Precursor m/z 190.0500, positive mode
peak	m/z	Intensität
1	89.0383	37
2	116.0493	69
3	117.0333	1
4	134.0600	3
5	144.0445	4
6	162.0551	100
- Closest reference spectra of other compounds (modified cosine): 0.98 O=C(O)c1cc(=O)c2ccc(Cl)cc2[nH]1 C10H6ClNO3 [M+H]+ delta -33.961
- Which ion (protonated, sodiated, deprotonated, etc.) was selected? [M+H]+
- Which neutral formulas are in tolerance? C10H7NO3 (+0.7 ppm), C8H9F2NS (+1.8 ppm), C5H10F3NOS (-4.2 ppm)
- What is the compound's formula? C10H7NO3
- Which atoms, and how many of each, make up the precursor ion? C10H8NO3+
- Name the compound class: Quinoline carboxylic acids
- Contained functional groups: carboxylic acid, benzene ring, pyridine
- In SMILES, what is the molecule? O=C(O)c1cc(=O)c2ccccc2[nH]1
- What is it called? kynurenic acid
- Organisms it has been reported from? Homo sapiens, Ephedra pachyclada and 12 more
- Which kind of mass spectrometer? Orbitrap ID-X
- Energy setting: 60% (normalized)
